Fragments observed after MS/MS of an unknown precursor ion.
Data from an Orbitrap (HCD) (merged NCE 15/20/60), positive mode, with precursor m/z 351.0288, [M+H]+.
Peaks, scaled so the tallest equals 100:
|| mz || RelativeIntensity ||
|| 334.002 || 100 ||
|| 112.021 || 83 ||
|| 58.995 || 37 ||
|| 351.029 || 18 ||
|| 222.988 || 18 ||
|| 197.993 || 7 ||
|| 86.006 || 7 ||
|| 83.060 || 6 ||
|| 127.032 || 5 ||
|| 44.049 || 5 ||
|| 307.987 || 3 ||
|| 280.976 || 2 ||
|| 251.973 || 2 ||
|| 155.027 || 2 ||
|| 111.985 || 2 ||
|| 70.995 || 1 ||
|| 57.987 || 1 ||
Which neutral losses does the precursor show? H3N (ammonia) to 334.002. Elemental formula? C12H10ClF3N4OS. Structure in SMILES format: CC(N)c1ncc(C(=O)Nc2cc(C(F)(F)F)c(Cl)cn2)s1.
